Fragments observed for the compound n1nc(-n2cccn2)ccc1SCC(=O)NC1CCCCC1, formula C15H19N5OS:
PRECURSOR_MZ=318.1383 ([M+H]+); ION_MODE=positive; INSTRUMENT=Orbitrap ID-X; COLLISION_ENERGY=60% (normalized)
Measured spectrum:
219.0335  11 [C9H7N4OS+]
191.0385  100 [C8H7N4S+]
164.0276  11 [C7H6N3S+]
163.0326  9
163.0195  5 [C7H5N3S+]
137.0168  2 [C6H5N2S+]
95.9902  14 [C4H2NS+]
83.0854  2 [C6H11+]
69.0446  15 [C3H5N2+]
58.0287  2 [C2H4NO+]
55.0542  5 [C4H7+]
